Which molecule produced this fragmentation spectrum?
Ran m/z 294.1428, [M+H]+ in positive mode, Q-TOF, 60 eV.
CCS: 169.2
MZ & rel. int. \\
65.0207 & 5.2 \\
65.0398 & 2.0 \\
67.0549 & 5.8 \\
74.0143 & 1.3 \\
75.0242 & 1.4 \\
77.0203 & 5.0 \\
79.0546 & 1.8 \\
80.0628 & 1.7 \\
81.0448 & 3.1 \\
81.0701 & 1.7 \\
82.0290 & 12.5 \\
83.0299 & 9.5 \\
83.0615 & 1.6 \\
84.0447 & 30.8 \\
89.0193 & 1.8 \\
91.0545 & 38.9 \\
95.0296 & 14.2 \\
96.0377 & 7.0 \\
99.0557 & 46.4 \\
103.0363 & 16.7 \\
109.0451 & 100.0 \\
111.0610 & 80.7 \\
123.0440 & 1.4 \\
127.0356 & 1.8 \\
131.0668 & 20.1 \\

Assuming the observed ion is [M+H]+, M is 294.1428 - 1.0073 = 293.1355 Da.
Elemental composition C12H18F3N3O2 (+1.4 ppm, RDBE 4), picked from 20 formulas within 10 ppm.
Explaining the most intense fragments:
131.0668 C7H9F2+, loss of C5H10FN3O2
109.0451 C7H6F+, loss of C5H13F2N3O2
103.0363 C5H5F2+, loss of C7H14FN3O2
99.0557 C4H7N2O+, loss of C8H12F3NO
84.0447 C4H6NO+, loss of C8H13F3N2O
82.0290 C4H4NO+, loss of C8H15F3N2O
77.0203 C3H3F2+, loss of C9H16FN3O2
67.0549 C5H7+, loss of C7H12F3N3O2
65.0207 C2H3F2+, loss of C10H16FN3O2
Structural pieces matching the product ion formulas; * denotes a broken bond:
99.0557 *C1(NC(N)=O)CC1
These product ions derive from NC(=O)NC1(C(=O)NC2CCC(C(F)(F)F)CC2)CC1, molecular formula C12H18F3N3O2.
